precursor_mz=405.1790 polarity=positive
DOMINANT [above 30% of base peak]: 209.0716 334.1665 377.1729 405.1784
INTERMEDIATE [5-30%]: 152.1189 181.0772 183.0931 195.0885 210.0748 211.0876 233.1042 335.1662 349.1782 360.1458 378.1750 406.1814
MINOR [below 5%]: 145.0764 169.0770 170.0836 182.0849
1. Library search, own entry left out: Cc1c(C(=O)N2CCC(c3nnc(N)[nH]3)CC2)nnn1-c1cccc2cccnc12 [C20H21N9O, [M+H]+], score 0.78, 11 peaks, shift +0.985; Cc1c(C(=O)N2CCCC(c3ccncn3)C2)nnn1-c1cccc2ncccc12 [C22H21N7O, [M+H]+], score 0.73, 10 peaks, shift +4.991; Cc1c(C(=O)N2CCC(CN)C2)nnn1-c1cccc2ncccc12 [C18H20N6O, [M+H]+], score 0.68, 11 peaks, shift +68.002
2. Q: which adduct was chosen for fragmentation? [M+H]+
3. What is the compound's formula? C20H20N8O2
4. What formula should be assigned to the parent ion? C20H21N8O2+
5. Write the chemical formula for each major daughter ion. 195.0885 C8H11N4O2+
6. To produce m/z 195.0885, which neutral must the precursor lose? C12H10N4
7. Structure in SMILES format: Cc1c(C(=O)N2CCCC(c3nc(=O)[nH][nH]3)C2)nnn1-c1cccc2cccnc12
8. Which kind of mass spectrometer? Bruker timsTOF Pro 2
9. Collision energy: 20 eV
10. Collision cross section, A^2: 186.6
